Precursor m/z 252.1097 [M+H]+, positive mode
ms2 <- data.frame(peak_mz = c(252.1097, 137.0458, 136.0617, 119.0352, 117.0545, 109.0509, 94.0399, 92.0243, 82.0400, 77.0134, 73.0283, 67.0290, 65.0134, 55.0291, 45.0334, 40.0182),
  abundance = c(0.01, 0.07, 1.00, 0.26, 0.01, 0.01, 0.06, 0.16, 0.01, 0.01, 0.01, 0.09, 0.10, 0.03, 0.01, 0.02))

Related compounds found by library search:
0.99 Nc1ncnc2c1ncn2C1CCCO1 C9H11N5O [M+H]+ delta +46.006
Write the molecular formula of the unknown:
C10H13N5O3
Fragment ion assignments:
136.0617 C5H6N5+, 119.0352 C5H3N4+
Which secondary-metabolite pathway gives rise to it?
Carbohydrates > Nucleosides
Identify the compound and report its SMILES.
Nc1ncnc2c1ncn2C1CC(O)C(CO)O1
Identify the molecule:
2'-deoxyadenosine
Literature-reported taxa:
Homo sapiens, Escherichia coli, Ctenodiscus crispatus
Which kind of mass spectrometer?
Orbitrap ID-X, MSn scans merged into one pseudo-MS2
Which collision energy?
NCE 15/20/40/60 merged
